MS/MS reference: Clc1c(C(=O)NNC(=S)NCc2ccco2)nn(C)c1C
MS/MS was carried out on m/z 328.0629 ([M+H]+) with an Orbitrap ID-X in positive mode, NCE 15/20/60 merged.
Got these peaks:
[
53.039[166];
56.049[31];
81.033[999];
157.016[381];
174.043[70];
175.027[463];
189.054[511];
231.010[63];
328.063[219]
]
